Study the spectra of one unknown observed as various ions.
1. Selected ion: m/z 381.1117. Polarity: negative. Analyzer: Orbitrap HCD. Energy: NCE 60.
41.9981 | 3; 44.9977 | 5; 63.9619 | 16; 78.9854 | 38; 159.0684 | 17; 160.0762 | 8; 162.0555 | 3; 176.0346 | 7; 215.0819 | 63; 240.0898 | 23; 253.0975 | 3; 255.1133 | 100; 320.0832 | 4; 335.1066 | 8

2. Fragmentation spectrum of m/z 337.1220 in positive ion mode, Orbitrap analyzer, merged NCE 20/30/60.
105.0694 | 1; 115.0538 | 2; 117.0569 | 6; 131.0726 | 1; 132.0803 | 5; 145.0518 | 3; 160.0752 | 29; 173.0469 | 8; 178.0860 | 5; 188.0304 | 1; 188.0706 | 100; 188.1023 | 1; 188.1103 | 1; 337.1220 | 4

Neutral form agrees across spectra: 336.1135 from 381.1117 as [M+HCOO]-; 336.1147 from 337.1220 as [M+H]+.
- Formula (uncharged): C16H20N2O4S
- Annotate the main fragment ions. from the [M+HCOO]- precursor, 255.1133 C15H15N2O2-; 215.0819 C12H11N2O2-; 159.0684 C10H9NO-; 78.9854 CH3O2S-; 63.9619 O2S-
- Structural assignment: C1(S(C)(=O)=O)CCN(C(=O)c2ccc3c(c2)C(C)(C)C(=O)N3)C1
